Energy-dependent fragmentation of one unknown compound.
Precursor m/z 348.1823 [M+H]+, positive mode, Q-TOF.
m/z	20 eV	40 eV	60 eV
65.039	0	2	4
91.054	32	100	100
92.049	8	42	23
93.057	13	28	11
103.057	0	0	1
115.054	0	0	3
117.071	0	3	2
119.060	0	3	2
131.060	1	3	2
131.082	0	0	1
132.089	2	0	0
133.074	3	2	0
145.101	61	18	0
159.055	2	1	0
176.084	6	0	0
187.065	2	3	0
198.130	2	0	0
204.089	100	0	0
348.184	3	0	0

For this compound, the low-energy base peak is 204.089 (C9H10N5O+) and the high-energy base peak is 91.054 (C7H7+).
1. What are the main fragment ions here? 204.089 C9H10N5O+, 145.101 C11H13+, 93.057 C6H7N+, 92.049 C6H6N+, 91.054 C7H7+
2. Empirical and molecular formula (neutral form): C20H21N5O
3. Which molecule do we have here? N-[cyclobutyl(phenyl)methyl]-1-[(pyridin-3-yl)methyl]-1H-1,2,3-triazole-4-carboxamide
4. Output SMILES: O=C(NC(c1ccccc1)C1CCC1)c1cn(Cc2cccnc2)nn1
